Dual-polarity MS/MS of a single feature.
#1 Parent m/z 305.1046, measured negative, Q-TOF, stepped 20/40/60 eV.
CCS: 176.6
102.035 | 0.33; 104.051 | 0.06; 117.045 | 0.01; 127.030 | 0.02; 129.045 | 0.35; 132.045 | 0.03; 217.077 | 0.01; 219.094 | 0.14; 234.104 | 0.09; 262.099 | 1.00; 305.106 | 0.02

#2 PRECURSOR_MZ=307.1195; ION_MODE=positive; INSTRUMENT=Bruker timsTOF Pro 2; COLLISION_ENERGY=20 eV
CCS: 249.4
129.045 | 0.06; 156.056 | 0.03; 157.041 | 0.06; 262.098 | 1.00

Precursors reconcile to 306.1119 from 305.1046 as [M-H]-, 306.1122 from 307.1195 as [M+H]+.
1. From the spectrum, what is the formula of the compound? C17H14N4O2
2. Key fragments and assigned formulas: from the [M+H]+ precursor, 262.098 C16H12N3O+; 157.041 C9H5N2O+; 129.045 C8H5N2+
3. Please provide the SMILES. NC(=O)C(NC(=O)c1cnc2ccccc2n1)c1ccccc1
